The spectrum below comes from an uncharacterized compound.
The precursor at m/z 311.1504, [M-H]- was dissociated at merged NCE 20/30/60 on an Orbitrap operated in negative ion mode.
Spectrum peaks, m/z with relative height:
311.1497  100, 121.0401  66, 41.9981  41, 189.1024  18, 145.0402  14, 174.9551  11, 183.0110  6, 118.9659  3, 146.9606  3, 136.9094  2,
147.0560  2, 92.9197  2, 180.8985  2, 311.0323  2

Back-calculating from [M-H]-, 311.1504 + 1.0073 yields a neutral mass of 312.1577 Da.
The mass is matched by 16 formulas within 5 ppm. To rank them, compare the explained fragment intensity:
C10H17FN10O +1.9 ppm, 83%
C17H20N4O2 -3.0 ppm, 83%
C9H22ClFN8O -4.0 ppm, 43%
C8H22FN8O2P -3.4 ppm, 36%
C10H25N4O5P +4.5 ppm, 36%
Rather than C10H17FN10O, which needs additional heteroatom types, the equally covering C17H20N4O2 is selected (-3.0 ppm, RDBE 10).
The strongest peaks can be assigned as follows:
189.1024 C11H13N2O-, loss of C6H6N2O
145.0402 C8H5N2O-, loss of C9H14N2O
121.0401 C6H5N2O-, loss of C11H14N2O
41.9981 CNO-, loss of C16H19N3O; cyanate
Candidate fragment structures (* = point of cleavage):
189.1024 *N=Cc1ccc(N(CC)CC)cc1O
121.0401 *NC(=O)c1ccncc1
Compound: 5-(diethylammonio)-2-{(E)-[2-(pyridin-4-ylcarbonyl)hydrazinylidene]methyl}phenolate. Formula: C17H20N4O2. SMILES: CCN(CC)c1ccc(C=NNC(=O)c2ccncc2)c(O)c1.
